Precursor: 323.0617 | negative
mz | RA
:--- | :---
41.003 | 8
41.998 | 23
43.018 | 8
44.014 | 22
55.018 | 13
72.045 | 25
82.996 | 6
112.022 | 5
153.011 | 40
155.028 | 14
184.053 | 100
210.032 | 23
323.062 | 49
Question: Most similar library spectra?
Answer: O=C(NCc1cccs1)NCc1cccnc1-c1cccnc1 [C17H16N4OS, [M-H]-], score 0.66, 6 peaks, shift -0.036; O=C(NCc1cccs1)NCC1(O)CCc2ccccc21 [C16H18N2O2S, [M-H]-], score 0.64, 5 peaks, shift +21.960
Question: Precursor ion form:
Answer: [M-H]-
Question: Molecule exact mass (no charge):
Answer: 324.0699
Question: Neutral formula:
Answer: C15H17ClN2O2S
Question: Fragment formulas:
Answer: 210.032 C10H9ClNO2-; 184.053 C9H11ClNO-; 155.028 C6H7N2OS-; 153.011 C8H6ClO-; 72.045 C3H6NO-; 55.018 C3H3O-; 44.014 CH2NO-; 41.998 CNO-
Question: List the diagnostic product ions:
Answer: 41.998 = cyanate
Question: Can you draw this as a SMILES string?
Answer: O=C(NCCC(O)c1cccc(Cl)c1)NCc1cccs1
Question: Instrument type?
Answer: Orbitrap ID-X
Question: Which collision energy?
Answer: NCE 15/20/60 merged
